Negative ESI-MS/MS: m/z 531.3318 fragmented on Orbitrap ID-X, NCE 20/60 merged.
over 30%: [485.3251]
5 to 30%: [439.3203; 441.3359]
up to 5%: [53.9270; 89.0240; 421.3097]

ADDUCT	[M+HCOO]-
FORMULA	C30H46O5
NP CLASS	Terpenoids > Triterpenoids
SMILES	C=C(C)C1CCC2(C(=O)O)CCC3(C(=O)O)C(CCC4C5(C)CCC(O)C(C)(C)C5CCC43C)C12
